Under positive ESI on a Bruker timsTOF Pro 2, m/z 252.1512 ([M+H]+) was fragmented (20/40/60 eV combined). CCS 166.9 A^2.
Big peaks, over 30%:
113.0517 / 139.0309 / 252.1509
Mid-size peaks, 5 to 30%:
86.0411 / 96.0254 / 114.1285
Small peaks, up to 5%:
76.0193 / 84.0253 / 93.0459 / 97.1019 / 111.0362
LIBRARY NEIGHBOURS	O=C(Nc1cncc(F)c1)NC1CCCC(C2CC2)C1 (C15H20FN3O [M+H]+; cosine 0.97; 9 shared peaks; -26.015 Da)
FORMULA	C13H18FN3O
FRAGMENTS	139.0309 C6H4FN2O+, 114.1285 C7H16N+, 113.0517 C5H6FN2+, 96.0254 C5H3FN+
RDBE	6
NAME	1-cycloheptyl-3-(5-fluoropyridin-3-yl)urea
SMILES	O=C(Nc1cncc(F)c1)NC1CCCCCC1
